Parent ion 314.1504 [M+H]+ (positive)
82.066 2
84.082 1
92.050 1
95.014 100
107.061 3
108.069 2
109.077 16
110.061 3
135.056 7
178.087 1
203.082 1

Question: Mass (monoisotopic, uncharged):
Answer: 313.1426
Question: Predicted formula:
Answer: C17H19N3O3
Question: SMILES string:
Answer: Cc1ncccc1NC(=O)C1CCCCN1C(=O)c1ccco1
Question: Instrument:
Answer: Bruker timsTOF Pro 2
Question: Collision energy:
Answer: 60 eV
Question: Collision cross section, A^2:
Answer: 175.3
